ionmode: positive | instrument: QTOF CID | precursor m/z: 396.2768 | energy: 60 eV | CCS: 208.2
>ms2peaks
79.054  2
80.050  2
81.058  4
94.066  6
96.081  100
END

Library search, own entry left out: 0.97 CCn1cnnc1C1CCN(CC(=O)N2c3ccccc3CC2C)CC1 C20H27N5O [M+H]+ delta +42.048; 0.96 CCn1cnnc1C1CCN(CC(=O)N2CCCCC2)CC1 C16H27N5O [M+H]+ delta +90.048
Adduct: [M+H]+
Possible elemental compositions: C23H33N5O (+2.6 ppm), C15H37N7O3S (+4.2 ppm), C20H43ClNO2P (-6.2 ppm), C17H38FN5O2S (-8.9 ppm); 25 CHNOPSFCl formulas within 10 ppm
Empirical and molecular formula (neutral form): C23H33N5O
Detected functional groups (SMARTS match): amide; tertiary amine; benzene ring; piperidine
Structure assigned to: 1-(4-benzylpiperidin-1-yl)-2-[4-(4-ethyl-4H-1,2,4-triazol-3-yl)piperidin-1-yl]ethan-1-one
Propose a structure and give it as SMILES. CCn1cnnc1C1CCN(CC(=O)N2CCC(Cc3ccccc3)CC2)CC1
